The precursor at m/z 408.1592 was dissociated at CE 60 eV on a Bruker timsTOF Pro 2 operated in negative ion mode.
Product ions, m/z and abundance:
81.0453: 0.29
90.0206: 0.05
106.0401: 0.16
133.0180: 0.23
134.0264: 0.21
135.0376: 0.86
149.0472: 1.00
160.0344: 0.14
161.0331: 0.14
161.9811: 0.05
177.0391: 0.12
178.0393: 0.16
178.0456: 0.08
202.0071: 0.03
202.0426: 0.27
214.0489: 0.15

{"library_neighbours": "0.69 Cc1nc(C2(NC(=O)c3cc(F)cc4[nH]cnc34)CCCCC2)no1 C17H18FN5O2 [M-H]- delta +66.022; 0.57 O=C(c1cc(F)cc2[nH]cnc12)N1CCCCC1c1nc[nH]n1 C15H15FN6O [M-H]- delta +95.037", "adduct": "[M-H]-", "candidate_formulas": "C16H31ClF3NO3S (-0.1 ppm), C20H20FN7O2 (+0.6 ppm), C15H26ClF2N7S (+9.2 ppm); 125 CHNOPSFCl formulas within 10 ppm", "formula": "C20H20FN7O2", "smiles": "Cn1cc(-c2nc(C3CCCCCN3C(=O)c3cc(F)cc4[nH]cnc34)no2)cn1", "name": "6-fluoro-4-{2-[5-(1-methyl-1H-pyrazol-4-yl)-1,2,4-oxadiazol-3-yl]azepane-1-carbonyl}-1H-1,3-benzodiazole"}
